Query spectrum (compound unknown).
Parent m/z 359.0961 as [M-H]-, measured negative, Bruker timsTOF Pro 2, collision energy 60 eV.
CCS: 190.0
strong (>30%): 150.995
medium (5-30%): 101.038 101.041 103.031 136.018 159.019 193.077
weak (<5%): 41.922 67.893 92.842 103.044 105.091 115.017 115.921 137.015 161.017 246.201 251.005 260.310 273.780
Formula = C19H18ClFN2O2
Smiles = CC1CC(C(=O)Nc2ccc(F)c(C(N)=O)c2)(c2cccc(Cl)c2)C1
